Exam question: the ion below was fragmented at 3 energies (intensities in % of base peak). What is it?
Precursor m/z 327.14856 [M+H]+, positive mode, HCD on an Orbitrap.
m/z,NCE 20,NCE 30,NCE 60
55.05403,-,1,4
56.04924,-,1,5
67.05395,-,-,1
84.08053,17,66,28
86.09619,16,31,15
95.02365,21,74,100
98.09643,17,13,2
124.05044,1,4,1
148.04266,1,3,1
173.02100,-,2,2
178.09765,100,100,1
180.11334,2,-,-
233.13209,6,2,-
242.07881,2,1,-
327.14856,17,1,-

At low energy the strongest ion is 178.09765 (C9H12N3O+), but at high energy 95.02365 (C4H3N2O+) outgrows it.
Which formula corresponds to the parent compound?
C14H22N4O3S
Proposed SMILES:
O=C(c1cn[nH]c1)N1CCC(S(=O)(=O)N2CCCCC2)CC1
